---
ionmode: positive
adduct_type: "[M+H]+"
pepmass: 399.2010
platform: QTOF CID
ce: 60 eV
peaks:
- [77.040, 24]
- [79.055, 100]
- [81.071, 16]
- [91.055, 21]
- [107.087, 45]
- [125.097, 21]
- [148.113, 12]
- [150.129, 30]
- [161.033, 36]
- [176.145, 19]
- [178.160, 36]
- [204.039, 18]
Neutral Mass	398.1930
Formula	C19H25F3N4O2
Smiles	C1CC2CC1C1(C2)CN(C(=O)NCc2nccc(C(F)(F)F)n2)CC(C)(C)O1
